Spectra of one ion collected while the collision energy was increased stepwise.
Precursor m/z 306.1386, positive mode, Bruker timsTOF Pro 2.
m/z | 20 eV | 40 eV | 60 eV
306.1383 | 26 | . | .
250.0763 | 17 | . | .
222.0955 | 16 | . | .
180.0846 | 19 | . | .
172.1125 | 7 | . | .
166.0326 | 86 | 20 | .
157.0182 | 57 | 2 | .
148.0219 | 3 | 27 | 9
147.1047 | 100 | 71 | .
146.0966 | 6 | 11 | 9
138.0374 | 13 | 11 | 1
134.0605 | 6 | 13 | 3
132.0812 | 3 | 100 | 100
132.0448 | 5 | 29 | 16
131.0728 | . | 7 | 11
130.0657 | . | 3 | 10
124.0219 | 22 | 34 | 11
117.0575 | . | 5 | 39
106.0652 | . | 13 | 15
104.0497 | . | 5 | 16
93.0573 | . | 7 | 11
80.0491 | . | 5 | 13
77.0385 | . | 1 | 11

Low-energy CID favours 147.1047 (C10H13N+), whereas high-energy CID favours 132.0812 (C9H10N+).
ADDUCT: [M+H]+
FORMULA: C14H19N5OS
SMILES: CCC(C)c1ccccc1NC(=O)CSc1nnnn1C
